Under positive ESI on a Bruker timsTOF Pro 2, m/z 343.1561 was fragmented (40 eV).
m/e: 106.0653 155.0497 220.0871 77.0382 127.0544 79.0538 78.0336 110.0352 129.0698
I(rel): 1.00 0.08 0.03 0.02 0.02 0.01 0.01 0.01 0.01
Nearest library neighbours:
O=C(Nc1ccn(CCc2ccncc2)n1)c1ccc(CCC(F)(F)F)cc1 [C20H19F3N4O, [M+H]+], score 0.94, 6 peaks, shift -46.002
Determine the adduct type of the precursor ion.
[M+H]+
Predicted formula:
C21H18N4O
Precursor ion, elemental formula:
C21H19N4O+
Are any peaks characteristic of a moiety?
77.0382 = phenyl
Rings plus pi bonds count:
15
What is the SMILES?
O=C(Nc1ccn(CCc2ccncc2)n1)c1cccc2ccccc12
